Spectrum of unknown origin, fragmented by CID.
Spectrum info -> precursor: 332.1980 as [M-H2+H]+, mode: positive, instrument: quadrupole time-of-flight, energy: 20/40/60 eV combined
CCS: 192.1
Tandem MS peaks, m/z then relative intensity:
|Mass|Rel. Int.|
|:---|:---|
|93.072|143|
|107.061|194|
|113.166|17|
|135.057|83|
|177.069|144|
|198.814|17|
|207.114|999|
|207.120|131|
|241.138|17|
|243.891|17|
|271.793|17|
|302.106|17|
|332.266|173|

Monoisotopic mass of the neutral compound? 333.2052. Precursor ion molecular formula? C18H26N3O3+. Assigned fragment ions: 207.114 C11H15N2O2+; 135.057 C7H7N2O+; 107.061 C6H7N2+; 93.072 C7H9+. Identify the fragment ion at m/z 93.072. C7H9+. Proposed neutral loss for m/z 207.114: C7H11NO. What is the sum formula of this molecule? C18H27N3O3. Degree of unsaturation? 7. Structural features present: amide, alcohol, pyrazole. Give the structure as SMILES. CCn1nc(C(=O)NC2CC3(CC(O)C3)C2)c2c1C(C)OC(C)C2.
